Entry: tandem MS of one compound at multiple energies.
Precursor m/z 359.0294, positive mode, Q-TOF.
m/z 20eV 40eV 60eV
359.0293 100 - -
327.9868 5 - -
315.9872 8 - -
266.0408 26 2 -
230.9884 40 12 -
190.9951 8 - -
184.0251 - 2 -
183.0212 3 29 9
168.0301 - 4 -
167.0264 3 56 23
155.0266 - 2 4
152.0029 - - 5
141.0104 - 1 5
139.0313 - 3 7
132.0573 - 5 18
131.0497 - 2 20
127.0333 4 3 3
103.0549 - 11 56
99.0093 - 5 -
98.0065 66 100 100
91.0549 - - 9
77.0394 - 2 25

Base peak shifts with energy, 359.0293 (C14H16ClN2O3S2+) first, then 98.0065 (C4H4NS+) at the top of the ramp.
1. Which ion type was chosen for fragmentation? [M+H]+
2. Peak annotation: 230.9884 C9H8ClO3S+; 167.0264 C9H8ClO+; 131.0497 C9H7O+; 103.0549 C8H7+; 98.0065 C4H4NS+; 77.0394 C6H5+
3. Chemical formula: C14H15ClN2O3S2
4. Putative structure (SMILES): CC1Cc2cc(S(=O)(=O)N(C)Cc3nccs3)cc(Cl)c2O1
5. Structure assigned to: 7-chloro-N,2-dimethyl-N-[(1,3-thiazol-2-yl)methyl]-2,3-dihydro-1-benzofuran-5-sulfonamide
